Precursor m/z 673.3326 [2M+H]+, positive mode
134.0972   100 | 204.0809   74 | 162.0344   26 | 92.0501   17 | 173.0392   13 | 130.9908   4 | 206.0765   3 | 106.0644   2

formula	C16H24N4O2S
precursor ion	C32H49N8O4S2+
fragments	134.0972 C9H12N+, 130.9908 C3H3N2O2S+, 92.0501 C6H6N+
rdbe	7
groups	sulfonamide, pyridine, imidazole
smiles	CC(C)n1cnc(S(=O)(=O)N(C)C(c2cccnc2)C(C)C)c1
instrument	Bruker timsTOF Pro 2
collision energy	60 eV
ccs	253.4
